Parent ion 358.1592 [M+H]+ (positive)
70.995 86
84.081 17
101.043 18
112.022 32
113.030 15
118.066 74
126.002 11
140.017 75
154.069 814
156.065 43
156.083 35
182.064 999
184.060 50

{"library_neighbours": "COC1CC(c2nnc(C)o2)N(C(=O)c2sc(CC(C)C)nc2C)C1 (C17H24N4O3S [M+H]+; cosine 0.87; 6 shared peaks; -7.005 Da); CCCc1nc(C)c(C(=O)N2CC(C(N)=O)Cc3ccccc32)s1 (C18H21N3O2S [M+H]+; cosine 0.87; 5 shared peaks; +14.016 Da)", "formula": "C19H23N3O2S", "fragments": "182.064 C9H12NOS+; 156.083 C8H14NS+; 154.069 C8H12NS+; 140.017 C6H6NOS+; 118.066 C8H8N+; 112.022 C5H6NS+", "smiles": "CC(C)Cc1nc(C)c(C(=O)N2c3ccccc3CC2C(=O)NC)s1", "instrument": "Bruker timsTOF Pro 2", "collision_energy": "40 eV", "ccs": "186.9"}
